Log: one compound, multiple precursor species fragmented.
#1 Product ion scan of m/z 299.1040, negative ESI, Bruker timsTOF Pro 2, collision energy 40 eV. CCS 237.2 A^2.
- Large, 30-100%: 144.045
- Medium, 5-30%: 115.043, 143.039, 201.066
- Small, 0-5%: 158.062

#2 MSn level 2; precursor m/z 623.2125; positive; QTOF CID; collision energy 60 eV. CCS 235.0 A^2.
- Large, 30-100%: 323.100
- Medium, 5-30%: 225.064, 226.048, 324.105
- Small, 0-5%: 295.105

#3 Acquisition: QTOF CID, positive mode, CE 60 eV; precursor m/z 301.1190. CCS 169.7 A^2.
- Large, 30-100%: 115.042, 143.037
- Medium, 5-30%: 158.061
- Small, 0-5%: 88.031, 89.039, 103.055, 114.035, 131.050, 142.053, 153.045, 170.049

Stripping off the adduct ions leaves 300.1113 from 299.1040 as [M-H]-; 300.1116 from 623.2125 as [2M+Na]+; 300.1117 from 301.1190 as [M+H]+.
Q: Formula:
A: C16H16N2O4
Q: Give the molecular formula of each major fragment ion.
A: from the [2M+Na]+ precursor, 323.100 C16H16N2NaO4+; 225.064 C11H10N2NaO2+
Q: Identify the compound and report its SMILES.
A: COc1nc(C(=O)NCC2(C(=O)O)CC2)cc2ccccc12
